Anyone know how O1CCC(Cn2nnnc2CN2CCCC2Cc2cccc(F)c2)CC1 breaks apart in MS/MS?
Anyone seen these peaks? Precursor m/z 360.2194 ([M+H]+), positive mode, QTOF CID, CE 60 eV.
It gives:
192.119[24%] <C12H15FN+>
163.092[3%] <C11H12F+>
149.077[4%] <C10H10F+>
147.060[3%] <C10H8F+>
135.060[10%] <C9H8F+>
133.045[2%] <C9H6F+>
123.060[7%] <C8H8F+>
115.055[3%]
109.045[100%] <C7H6F+>
103.055[4%]
83.073[13%] <C5H9N+>
83.030[3%]
82.066[8%] <C5H8N+>
70.066[6%] <C4H8N+>
68.050[2%] <C4H6N+>
